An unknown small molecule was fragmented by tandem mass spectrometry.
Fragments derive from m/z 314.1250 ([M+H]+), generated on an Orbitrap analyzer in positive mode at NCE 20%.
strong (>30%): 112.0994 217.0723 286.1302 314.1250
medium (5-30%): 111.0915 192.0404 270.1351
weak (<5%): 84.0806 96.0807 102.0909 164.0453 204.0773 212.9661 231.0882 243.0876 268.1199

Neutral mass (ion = [M+H]+): 314.1250 - 1.0073 = 313.1177 Da.
The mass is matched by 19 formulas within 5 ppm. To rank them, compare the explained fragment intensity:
C15H15N5O3 +0.7 ppm, 98%
C8H21ClN7O2P -1.8 ppm, 93%
C10H18F3N5OS -2.2 ppm, 72%
C12H19ClF3N3O +2.7 ppm, 72%
C9H21Cl2N7O -2.4 ppm, 68%
The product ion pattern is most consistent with C15H15N5O3 (mass error +0.7 ppm, RDBE 11).
Product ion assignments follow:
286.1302 C14H16N5O2+, loss of carbon monoxide (CO)
270.1351 C14H16N5O+, loss of CO2
268.1199 C14H14N5O+, loss of CH2O2
217.0723 C10H9N4O2+, loss of C5H7NO
112.0994 C6H12N2+, loss of C9H4N3O3
111.0915 C6H11N2+, loss of C9H5N3O3
The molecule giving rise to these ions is O=C(c1cc2c(=O)nc[nH]c2cn1)N1CCN(C2CC2)C(=O)C1 (C15H15N5O3).
